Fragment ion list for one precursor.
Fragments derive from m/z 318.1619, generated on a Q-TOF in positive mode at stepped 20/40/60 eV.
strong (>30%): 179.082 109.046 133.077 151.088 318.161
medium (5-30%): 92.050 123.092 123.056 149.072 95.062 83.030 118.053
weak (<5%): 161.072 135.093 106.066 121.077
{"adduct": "[M+H]+", "formula": "C17H20FN3O2", "smiles": "CN(Cc1cccc(F)c1)C(=O)c1cn(C)nc1C1CCOC1"}
